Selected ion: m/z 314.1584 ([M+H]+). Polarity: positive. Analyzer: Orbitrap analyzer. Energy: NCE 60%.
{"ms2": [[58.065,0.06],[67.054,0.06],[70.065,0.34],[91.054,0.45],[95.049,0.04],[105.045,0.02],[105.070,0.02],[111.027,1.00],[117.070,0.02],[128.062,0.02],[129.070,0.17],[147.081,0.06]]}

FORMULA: C19H23NOS
FRAGMENTS: 129.070 C10H9+; 111.027 C6H7S+; 91.054 C7H7+; 70.065 C4H8N+; 58.065 C3H8N+
DIAGNOSTIC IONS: 91.054 = benzyl/tropylium
SMILES: c1csc(CCN(C(=O)CCCc2ccccc2)C2CC2)c1
